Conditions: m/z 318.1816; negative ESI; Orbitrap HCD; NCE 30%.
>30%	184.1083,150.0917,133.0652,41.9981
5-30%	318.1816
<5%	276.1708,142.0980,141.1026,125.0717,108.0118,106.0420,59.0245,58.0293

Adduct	[M-H]-
Formula	C17H25N3O3
Rdbe	7
Groups	amide; phenol; urea; benzene ring; piperidine
Smiles	CC(=O)N1CCC(NC(=O)NC(C)Cc2ccc(O)cc2)CC1
